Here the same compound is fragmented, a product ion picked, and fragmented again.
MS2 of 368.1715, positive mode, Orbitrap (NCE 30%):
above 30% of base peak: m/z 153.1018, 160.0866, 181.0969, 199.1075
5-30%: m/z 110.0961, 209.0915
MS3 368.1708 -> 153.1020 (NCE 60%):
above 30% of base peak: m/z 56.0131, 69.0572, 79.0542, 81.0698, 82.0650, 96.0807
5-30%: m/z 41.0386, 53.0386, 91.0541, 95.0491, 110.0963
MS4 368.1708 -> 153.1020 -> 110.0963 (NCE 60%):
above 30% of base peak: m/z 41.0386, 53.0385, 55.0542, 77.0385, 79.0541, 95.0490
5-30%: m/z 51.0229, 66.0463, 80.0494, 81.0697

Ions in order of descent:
C19H22N5O3+ -(C11H9N3O2)-> C8H13N2O+ -(CHNO)-> C7H12N+
1. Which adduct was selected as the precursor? [M+H]+
2. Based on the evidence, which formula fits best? C19H21N5O3
3. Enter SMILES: O=C1N(CC(=O)Nc2cccc(-c3cn[nH]c3)c2)C(=O)NC12CCCCC2
